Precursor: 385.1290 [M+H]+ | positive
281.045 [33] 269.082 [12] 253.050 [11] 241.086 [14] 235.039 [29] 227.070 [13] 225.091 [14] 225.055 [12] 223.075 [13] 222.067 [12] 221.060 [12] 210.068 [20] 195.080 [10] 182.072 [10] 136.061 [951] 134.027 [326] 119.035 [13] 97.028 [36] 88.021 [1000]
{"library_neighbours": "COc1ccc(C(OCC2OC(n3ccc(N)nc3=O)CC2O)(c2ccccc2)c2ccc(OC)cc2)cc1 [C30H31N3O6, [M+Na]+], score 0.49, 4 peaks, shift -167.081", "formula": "C14H20N6O5S", "fragments": "136.061 C5H6N5+, 134.027 C4H8NO2S+, 88.021 C3H6NS+", "diagnostic_ions": "136.061 = protonated adenine", "np_class": "Carbohydrates > Nucleosides > Purine nucleos(t)ides", "smiles": "Nc1ncnc2c1ncn2C1OC(CSCCC(N)C(=O)O)C(O)C1O", "name": "S-adenosylhomocysteine", "instrument": "Orbitrap ID-X", "collision_energy": "NCE 60%"}
